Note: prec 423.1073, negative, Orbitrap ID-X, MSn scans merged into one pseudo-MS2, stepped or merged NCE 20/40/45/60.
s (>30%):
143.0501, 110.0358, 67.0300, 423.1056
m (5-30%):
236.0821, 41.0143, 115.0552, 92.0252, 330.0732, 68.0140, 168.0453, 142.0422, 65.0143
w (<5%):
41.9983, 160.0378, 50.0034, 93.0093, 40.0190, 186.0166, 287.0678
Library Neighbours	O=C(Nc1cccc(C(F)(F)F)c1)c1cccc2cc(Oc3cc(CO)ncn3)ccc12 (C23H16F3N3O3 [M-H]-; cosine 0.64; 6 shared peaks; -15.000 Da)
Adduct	[M-H]-
Candidate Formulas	C22H15F3N4O2 (-0.3 ppm), C20H26ClN2O2PS (+1.1 ppm), C10H26FN6O5PS2 (+4.2 ppm); 123 CHNOPSFCl formulas within 5 ppm
Formula	C22H15F3N4O2
Smiles	Nc1nccc(Oc2ccc3c(C(=O)Nc4cccc(C(F)(F)F)c4)cccc3c2)n1
